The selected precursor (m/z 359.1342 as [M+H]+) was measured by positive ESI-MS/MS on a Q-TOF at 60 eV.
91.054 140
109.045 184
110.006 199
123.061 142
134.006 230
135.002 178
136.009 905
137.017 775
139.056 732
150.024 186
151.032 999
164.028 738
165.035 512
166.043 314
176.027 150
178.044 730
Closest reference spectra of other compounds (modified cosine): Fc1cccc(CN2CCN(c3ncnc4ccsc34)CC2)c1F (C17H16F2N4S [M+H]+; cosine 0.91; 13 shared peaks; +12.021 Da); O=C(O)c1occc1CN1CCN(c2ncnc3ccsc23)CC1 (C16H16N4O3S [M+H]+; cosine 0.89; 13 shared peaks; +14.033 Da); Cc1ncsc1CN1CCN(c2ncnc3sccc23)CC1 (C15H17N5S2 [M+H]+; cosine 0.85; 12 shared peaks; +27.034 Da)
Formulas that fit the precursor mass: C16H22O9 (+1.5 ppm), C18H19FN4OS (+1.6 ppm), C17H24ClFN2OS (-3.5 ppm), C18H22N4S2 (-4.6 ppm), C15H20ClF5N2 (+9.5 ppm); 88 CHNOPSFCl formulas within 10 ppm
Write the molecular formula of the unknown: C18H19FN4OS
RDB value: 11
Can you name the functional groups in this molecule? alcohol, tertiary amine, benzene ring, piperazine, thiophene, pyrimidine, aryl fluoride
Can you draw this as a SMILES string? OCc1ccc(F)c(CN2CCN(c3ncnc4ccsc34)CC2)c1
